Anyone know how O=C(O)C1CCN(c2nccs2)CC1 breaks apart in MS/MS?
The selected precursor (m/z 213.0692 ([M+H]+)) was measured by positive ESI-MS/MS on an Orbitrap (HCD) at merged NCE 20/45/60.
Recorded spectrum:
# m/z	相対強度	帰属
213.0692	100	C9H13N2O2S+
113.0167	59	C4H5N2S+
167.0638	22	C8H11N2S+
195.0588	15	C9H11N2OS+
139.0324	13	C6H7N2S+
86.0056	6	C3H4NS+
55.0541	5	C4H7+
58.9948	5
